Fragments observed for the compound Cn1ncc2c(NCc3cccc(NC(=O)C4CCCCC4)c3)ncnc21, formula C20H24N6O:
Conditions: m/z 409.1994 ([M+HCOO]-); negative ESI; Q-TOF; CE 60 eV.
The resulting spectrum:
121.052; 17 [C5H5N4-] | 126.092; 4 [C7H12NO-] | 133.039; 3 | 146.047; 20 [C6H4N5-] | 148.063; 100 [C6H6N5-] | 170.073; 3 | 202.124; 3 [C13H16NO-] | 215.132; 6 | 229.135; 4 [C14H17N2O-] | 241.133; 3 | 253.121; 14 [C13H13N6-] | 363.194; 11 [C20H23N6O-]
CCS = 206.8
